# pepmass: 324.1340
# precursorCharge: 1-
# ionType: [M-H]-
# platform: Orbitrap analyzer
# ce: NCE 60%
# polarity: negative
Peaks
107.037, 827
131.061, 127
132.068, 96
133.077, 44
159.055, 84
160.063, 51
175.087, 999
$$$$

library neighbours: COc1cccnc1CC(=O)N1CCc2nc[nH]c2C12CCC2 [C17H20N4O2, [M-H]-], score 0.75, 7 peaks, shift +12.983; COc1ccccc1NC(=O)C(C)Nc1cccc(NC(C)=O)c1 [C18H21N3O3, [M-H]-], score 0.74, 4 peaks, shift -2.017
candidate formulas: C12H24ClN3O5 (+2.5 ppm), C11H24N3O6P (+3.1 ppm), C18H19N3O3 (-4.2 ppm); 21 CHNOPSFCl formulas within 5 ppm
formula: C18H19N3O3
fragments: 175.087 C10H11N2O-, 131.061 C8H7N2-, 107.037 C6H5NO-
smiles: COc1ccc(NC(=O)Nc2ccc3c(c2)CCN3C(C)=O)cc1
